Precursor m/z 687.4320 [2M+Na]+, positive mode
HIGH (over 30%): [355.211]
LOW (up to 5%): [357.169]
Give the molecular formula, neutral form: C18H28N4O2
Parent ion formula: C36H56N8NaO4+
Instrument: Bruker timsTOF Pro 2
Energy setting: 60 eV
CCS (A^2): 274.1
